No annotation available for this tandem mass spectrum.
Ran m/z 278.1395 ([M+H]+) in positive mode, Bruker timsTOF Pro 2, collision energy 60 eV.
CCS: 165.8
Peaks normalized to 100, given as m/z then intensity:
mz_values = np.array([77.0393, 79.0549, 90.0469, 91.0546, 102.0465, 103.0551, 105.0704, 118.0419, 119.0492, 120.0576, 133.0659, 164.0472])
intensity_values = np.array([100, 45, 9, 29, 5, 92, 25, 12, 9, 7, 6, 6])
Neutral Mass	277.1314
Precursor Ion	C15H20NO4+
Diagnostic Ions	91.0546 = benzyl/tropylium, 77.0393 = phenyl
Formula	C15H19NO4
Groups	carboxylic acid; amide; methoxy; benzene ring
Smiles	OC(=O)c1ccc(CCNC(=O)C2(C)CC2)c(OC)c1
